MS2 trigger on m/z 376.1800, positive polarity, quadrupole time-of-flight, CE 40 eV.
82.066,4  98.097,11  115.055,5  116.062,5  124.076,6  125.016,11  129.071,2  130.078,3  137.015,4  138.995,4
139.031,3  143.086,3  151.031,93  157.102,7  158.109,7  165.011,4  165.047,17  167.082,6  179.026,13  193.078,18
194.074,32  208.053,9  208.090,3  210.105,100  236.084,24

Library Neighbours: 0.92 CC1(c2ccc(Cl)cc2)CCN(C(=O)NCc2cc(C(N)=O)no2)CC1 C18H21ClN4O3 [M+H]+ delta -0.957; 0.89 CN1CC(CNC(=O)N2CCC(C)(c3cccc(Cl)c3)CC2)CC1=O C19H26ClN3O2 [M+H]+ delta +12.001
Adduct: [M+H]+
Formula: C20H26ClN3O2
Diagnostic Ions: 125.016 = chlorobenzyl
Groups: urea; benzene ring; piperidine; aryl chloride
Smiles: o1nc(C)c(CCNC(=O)N2CCC(C)(c3ccc(Cl)cc3)CC2)c1C
